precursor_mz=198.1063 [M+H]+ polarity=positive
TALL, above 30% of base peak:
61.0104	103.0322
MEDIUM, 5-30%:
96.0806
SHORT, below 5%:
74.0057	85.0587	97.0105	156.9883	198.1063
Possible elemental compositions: C9H15N3S (+1.8 ppm), C8H17ClFNO (+3.8 ppm), C7H17FNO2P (+4.7 ppm); 4 CHNOPSFCl formulas within 5 ppm. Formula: C9H15N3S. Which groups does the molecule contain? tertiary amine, thioether, alkyne. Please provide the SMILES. C#CC(C)(C)N1CN=C(SC)NC1. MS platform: Orbitrap ID-X. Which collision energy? NCE 20.
